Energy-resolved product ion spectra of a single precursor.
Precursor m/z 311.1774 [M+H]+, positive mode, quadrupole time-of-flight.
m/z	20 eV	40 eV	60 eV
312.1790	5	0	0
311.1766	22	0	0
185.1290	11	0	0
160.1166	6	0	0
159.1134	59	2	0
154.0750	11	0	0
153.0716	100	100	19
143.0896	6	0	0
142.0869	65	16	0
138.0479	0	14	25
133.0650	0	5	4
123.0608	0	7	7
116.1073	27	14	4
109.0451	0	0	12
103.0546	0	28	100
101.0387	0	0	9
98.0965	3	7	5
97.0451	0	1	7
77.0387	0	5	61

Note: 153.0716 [C9H10FO+] is the top peak at low CE, replaced by 103.0546 [C8H7+] once the energy is high.
{"formula": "C16H23FN2O3", "smiles": "COc1cccc(F)c1C(C)NC(=O)N1CCC(CO)CC1", "name": "N-[1-(2-fluoro-6-methoxyphenyl)ethyl]-4-(hydroxymethyl)piperidine-1-carboxamide"}
